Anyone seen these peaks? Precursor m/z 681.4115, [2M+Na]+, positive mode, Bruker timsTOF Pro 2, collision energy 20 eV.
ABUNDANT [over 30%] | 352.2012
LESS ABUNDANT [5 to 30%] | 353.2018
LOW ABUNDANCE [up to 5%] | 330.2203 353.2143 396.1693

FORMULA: C19H27N3O2
